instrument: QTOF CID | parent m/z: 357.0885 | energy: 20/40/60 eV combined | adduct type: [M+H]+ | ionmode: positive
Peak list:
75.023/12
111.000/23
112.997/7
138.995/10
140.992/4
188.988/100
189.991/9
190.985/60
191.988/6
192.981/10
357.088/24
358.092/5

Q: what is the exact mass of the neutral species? 356.0807. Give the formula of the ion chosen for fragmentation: C15H19Cl2N4O2+. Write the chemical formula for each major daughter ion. 188.988 C8H7Cl2O+, 138.995 C7H4ClO+, 111.000 C6H4Cl+. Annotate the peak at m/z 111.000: C6H4Cl+. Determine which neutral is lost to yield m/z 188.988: C7H12N4O. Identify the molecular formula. C15H18Cl2N4O2. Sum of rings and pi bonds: 8. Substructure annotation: methoxy, tertiary amine, benzene ring, pyrrolidine, aryl chloride. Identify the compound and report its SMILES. n1nc(C2CN(Cc3cc(Cl)c(OC)cc3Cl)CC2OC)c[nH]1. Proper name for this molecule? 4-[(3S,4S)-1-[(2,5-dichloro-4-methoxyphenyl)methyl]-4-methoxypyrrolidin-3-yl]-1H-1,2,3-triazole.
